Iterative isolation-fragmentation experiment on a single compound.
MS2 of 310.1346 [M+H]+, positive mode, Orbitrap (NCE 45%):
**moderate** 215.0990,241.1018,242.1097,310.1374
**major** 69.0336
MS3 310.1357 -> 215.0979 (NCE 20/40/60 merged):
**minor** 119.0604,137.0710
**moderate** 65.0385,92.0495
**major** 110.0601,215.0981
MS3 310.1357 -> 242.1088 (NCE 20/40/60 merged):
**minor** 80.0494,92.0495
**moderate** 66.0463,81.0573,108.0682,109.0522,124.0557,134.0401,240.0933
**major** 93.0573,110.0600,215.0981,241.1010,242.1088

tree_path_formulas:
C18H17FN3O+ -(C4H4O)-> C14H13FN3+
Formula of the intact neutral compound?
C18H16FN3O
Compound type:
Azoles / Imidazoles
What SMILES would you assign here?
Cc1ccn2c(NC(=O)C3CC3)c(-c3ccc(F)cc3)nc2c1
